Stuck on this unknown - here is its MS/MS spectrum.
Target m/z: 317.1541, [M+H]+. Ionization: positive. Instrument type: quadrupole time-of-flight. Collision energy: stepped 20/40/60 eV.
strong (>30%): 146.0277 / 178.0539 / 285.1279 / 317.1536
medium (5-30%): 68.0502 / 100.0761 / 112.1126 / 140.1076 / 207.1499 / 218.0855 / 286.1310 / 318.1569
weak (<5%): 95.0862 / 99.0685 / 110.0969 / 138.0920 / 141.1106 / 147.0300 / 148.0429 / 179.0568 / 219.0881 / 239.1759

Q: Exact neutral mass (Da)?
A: 316.1457
Q: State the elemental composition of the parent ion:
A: C14H25N2O4S+
Q: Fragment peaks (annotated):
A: 285.1279 C13H21N2O3S+; 207.1499 C12H19N2O+; 178.0539 C6H12NO3S+; 146.0277 C5H8NO2S+; 140.1076 C8H14NO+; 112.1126 C7H14N+; 100.0761 C5H10NO+; 68.0502 C4H6N+
Q: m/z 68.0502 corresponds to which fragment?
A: C4H6N+
Q: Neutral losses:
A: CH4O (methanol) to 285.1279
Q: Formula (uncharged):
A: C14H24N2O4S
Q: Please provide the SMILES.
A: C(=O)(C1CC(OC)CN1S(C)(=O)=O)N1CC2CCCC2C1
